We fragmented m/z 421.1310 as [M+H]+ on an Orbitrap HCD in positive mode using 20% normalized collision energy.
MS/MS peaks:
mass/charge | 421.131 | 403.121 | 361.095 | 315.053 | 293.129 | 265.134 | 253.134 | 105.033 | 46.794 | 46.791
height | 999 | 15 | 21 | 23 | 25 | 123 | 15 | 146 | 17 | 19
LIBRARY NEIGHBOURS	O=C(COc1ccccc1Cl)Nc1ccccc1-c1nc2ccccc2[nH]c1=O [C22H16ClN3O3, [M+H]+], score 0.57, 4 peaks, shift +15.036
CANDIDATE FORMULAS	C24H21ClN2O3 (-0.8 ppm), C11H26Cl2N8O3S (+2.8 ppm), C12H23F3N6O3S2 (+2.9 ppm), C14H30ClN2O6PS (-3.2 ppm), C11H19F3N6O8 (+4.9 ppm); 112 CHNOPSFCl formulas within 5 ppm
FORMULA	C24H21ClN2O3
FRAGMENTS	265.134 C17H17N2O+, 105.033 C7H5O+
DIAGNOSTIC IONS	105.033 = benzoyl
SMILES	O=C(COc1ccc(Cl)cc1)Nc1ccc2c(c1)N(C(=O)c1ccccc1)CCC2
